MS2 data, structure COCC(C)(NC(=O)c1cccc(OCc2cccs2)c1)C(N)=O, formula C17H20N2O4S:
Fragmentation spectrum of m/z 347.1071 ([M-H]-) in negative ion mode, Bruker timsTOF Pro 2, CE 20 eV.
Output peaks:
174.056(4) "C10H8NO2-"; 176.071(19) "C10H10NO2-"; 206.082(13) "C11H12NO3-"; 207.090(12) "C11H13NO3-"; 250.096(44) "C12H14N2O4-";
272.076(12) "C15H14NO2S-"; 329.098(2) "C17H17N2O3S-"; 347.107(100) "C17H19N2O4S-"
CCS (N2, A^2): 187.6
